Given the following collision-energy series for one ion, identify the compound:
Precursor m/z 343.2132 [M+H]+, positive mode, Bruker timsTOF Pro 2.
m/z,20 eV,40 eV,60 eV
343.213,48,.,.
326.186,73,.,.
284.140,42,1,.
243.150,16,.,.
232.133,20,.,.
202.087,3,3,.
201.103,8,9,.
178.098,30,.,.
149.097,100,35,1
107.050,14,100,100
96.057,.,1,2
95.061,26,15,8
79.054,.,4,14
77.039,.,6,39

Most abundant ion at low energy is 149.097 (C10H13O+); at high energy it is 107.050 (C7H7O+).
Question: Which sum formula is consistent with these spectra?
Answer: C19H26N4O2
Question: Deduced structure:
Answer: CC(C)Oc1cccc(CNC2CCC(=O)NC2c2ccnn2C)c1
